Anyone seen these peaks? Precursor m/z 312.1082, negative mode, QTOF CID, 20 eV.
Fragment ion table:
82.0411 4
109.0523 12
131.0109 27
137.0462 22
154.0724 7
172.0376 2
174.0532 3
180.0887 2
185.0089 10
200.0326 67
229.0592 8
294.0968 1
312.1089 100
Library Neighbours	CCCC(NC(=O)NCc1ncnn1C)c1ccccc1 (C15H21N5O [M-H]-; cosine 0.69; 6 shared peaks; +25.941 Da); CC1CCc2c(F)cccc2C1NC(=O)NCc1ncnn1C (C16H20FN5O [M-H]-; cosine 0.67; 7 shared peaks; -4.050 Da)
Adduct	[M-H]-
Formula	C13H14F3N5O
Smiles	CC(NC(=O)NCc1ncnn1C)c1cc(F)c(F)c(F)c1
